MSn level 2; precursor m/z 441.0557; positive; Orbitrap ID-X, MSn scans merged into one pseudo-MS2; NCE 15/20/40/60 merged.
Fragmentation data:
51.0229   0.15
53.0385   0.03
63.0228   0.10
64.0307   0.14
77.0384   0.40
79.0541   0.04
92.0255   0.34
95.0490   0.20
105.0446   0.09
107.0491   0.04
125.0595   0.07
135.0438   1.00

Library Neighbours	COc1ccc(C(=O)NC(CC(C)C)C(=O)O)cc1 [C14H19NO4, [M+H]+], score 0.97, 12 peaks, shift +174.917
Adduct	[M+H]+
Formula	C20H17BrN4O3
Name	N-[(4-BROMOPHENYL)METHYL]-3-(4-METHOXYBENZAMIDO)PYRAZINE-2-CARBOXAMIDE
Smiles	COc1ccc(C(=O)Nc2nccnc2C(=O)NCc2ccc(Br)cc2)cc1
